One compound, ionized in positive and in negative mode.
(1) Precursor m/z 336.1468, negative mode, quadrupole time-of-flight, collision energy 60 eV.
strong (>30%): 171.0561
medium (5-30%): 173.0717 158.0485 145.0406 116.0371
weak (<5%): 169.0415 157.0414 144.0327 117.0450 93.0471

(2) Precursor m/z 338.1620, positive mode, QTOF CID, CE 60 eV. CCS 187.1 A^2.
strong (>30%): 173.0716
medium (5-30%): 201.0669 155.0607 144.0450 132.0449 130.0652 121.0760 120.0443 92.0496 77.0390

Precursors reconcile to 337.1541 from 336.1468 as [M-H]-, 337.1547 from 338.1620 as [M+H]+.
{"formula": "C18H19N5O2", "fragments": "from the [M-H]- precursor, 173.0717 C10H9N2O-, 171.0561 C10H7N2O-, 145.0406 C8H5N2O-, 116.0371 C7H4N2-", "smiles": "Cc1nccc(C(C)NC(=O)CCc2nc3ccccc3c(=O)[nH]2)n1"}
